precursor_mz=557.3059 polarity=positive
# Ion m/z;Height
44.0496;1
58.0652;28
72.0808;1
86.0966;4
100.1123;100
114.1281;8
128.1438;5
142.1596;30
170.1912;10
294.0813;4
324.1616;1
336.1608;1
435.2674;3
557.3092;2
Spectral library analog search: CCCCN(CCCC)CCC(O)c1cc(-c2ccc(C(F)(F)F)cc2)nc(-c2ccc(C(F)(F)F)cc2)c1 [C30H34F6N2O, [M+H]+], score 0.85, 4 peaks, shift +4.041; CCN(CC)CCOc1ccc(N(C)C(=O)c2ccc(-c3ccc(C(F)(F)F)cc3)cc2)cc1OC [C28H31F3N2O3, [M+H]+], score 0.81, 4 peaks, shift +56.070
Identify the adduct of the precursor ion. [M+H]+
What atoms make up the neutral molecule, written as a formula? C31H44N2O5S
Assign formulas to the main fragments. 294.0813 C14H16NO4S+; 170.1912 C11H24N+; 142.1596 C9H20N+; 128.1438 C8H18N+; 114.1281 C7H16N+; 100.1123 C6H14N+; 86.0966 C5H12N+
Top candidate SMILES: CCCCc1oc2ccc(NS(C)(=O)=O)cc2c1C(=O)c1ccc(OCCCN(CCCC)CCCC)cc1
Any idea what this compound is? Dronedarone
MS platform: Orbitrap ID-X
CE: NCE 45
